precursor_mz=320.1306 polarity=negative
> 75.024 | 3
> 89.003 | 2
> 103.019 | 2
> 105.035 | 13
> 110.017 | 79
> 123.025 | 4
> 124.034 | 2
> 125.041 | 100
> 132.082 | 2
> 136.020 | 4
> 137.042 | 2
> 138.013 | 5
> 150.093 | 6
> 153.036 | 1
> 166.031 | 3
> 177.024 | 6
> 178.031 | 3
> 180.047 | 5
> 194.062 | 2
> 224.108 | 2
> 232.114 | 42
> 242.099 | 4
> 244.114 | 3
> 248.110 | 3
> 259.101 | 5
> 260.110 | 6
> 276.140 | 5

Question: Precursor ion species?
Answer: [M-H]-
Question: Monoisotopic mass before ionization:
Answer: 321.1376
Question: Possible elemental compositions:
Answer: C17H20FNO4 (+0.7 ppm), C12H23F4NO2S (-2.1 ppm), C10H17F6N5 (-2.9 ppm), C12H24ClN5OS (-3.5 ppm); 37 CHNOPSFCl formulas within 10 ppm
Question: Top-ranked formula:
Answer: C17H20FNO4
Question: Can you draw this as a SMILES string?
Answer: COc1ccc(C(=O)N2C(C(=O)O)CC3CCCCC32)cc1F
Question: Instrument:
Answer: Bruker timsTOF Pro 2
Question: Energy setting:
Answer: 40 eV
Question: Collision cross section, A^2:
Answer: 178.5
